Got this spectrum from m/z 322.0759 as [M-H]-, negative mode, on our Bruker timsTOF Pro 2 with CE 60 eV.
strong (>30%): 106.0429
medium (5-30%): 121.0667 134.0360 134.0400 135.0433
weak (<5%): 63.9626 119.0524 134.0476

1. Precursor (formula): C15H16NO5S-
2. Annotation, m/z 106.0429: C7H6O-
3. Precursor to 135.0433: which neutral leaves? C7H9NO3S
4. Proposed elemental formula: C15H17NO5S
5. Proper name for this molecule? N-(2-hydroxyphenyl)-2,5-dimethoxy-4-methylbenzene-1-sulfonamide
6. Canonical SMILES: COc1cc(S(=O)(=O)Nc2ccccc2O)c(OC)cc1C
